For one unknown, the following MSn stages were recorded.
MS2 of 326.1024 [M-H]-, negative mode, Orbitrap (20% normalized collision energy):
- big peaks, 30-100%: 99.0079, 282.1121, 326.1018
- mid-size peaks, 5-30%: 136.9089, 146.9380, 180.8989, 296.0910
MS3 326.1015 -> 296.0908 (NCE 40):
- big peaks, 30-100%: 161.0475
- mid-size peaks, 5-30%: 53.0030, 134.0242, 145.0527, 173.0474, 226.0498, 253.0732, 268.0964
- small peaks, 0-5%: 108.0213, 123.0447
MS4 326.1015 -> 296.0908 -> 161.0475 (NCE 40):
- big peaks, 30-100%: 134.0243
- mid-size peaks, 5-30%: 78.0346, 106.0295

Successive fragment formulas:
C18H16NO5- -(CH2O)-> C17H14NO4- -(C8H7O2)-> C9H7NO2-
Q: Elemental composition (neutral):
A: C18H17NO5
Q: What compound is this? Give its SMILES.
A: COc1ccccc1Oc1ccc(N2CC(C(=O)O)CC2=O)cc1
